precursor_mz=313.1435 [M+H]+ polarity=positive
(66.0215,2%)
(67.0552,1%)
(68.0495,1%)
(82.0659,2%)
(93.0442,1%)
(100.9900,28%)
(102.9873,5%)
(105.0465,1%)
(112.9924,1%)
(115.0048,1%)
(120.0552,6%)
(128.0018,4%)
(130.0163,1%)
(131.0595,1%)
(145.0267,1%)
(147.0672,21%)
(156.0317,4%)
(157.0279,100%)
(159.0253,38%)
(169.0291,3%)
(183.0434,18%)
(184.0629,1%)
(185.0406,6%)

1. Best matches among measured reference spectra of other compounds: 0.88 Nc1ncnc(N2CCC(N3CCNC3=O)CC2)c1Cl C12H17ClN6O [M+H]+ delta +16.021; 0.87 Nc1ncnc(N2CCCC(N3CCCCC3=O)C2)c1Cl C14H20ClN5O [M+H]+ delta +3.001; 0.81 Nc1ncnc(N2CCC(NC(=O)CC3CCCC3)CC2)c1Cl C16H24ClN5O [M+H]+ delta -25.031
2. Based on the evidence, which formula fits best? C14H21ClN4O2
3. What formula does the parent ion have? C14H22ClN4O2+
4. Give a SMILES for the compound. Nc1ncnc(N2CCC(OCC3CCCO3)CC2)c1Cl
5. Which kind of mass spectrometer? Bruker timsTOF Pro 2
6. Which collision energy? 60 eV
7. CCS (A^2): 165.6
